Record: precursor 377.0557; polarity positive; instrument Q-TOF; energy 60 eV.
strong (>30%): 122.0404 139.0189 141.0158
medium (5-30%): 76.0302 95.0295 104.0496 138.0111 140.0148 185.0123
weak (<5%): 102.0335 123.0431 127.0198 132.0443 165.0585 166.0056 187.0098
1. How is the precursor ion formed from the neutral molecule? [M+H]+
2. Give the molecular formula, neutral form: C15H10ClFN6O3
3. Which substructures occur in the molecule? amide, nitro, benzene ring, aryl fluoride, aryl chloride
4. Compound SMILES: O=C(Cn1nnc(-c2ccc(F)cc2)n1)Nc1ccc([N+](=O)[O-])cc1Cl
5. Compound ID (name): N-(2-chloro-4-nitrophenyl)-2-[5-(4-fluorophenyl)-2H-1,2,3,4-tetrazol-2-yl]acetamide
